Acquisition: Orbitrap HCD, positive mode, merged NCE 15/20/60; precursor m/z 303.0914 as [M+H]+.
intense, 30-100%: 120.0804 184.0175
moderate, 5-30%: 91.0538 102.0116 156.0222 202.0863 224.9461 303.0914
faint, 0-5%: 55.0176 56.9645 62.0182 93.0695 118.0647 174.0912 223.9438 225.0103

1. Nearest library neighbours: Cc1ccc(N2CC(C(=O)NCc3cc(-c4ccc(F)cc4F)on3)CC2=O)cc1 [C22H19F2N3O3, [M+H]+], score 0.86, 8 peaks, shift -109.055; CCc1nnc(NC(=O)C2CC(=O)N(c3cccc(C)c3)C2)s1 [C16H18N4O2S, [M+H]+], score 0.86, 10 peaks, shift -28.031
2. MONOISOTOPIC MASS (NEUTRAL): 302.0837
3. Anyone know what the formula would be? C14H14N4O2S
4. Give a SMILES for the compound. Cc1ccc(N2CC(C(=O)Nc3nncs3)CC2=O)cc1
